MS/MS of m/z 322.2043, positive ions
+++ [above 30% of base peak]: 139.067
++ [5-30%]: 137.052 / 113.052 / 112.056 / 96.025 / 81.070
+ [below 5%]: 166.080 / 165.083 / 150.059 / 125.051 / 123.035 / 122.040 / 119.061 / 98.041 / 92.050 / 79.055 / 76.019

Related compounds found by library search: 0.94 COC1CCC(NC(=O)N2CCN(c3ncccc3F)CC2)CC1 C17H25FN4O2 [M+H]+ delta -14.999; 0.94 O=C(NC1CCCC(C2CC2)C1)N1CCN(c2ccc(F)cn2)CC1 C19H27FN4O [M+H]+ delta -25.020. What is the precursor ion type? [M+H]+. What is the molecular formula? C16H24FN5O. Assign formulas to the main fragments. 139.067 C7H8FN2+, 137.052 C7H6FN2+, 113.052 C5H6FN2+, 96.025 C5H3FN+, 81.070 C6H9+. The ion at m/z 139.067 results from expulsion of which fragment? C9H17N3O. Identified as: N-[3-(aminomethyl)cyclopentyl]-4-(5-fluoropyridin-2-yl)piperazine-1-carboxamide. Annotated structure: O=C(NC1CCC(CN)C1)N1CCN(c2ccc(F)cn2)CC1. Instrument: Bruker timsTOF Pro 2. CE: 60 eV. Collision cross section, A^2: 182.4.
